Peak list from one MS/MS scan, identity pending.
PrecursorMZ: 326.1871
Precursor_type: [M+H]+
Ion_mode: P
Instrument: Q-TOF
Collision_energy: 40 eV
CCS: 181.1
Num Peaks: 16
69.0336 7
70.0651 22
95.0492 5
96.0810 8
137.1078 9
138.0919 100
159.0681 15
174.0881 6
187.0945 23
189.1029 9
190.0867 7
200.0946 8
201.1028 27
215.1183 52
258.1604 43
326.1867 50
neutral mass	325.1790
formula	C19H23N3O2
smiles	c12ccc(OC)cc1c(N1CCN(C(=O)C3CC3)CC1)cc(C)n2
